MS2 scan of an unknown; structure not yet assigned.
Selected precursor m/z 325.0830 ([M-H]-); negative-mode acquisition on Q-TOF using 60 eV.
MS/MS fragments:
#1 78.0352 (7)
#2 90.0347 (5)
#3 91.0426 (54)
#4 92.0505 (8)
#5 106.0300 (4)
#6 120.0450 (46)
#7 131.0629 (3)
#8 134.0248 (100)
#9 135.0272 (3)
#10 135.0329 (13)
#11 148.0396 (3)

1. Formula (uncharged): C17H14N2O5
2. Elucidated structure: COC(=O)c1ccc(NC(=O)Cn2ccc3occc3c2=O)cc1
3. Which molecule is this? methyl 4-(2-{4-oxo-4H,5H-furo[3,2-c]pyridin-5-yl}acetamido)benzoate
